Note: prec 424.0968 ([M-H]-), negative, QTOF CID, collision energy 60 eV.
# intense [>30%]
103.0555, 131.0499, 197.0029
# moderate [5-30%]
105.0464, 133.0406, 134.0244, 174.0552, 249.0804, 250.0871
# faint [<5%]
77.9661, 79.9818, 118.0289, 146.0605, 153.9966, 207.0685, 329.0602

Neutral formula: C21H19N3O5S. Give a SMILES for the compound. n1oc(NS(=O)(=O)c2ccc(NC(=O)c3oc4ccccc4c3C)cc2)c(C)c1C.
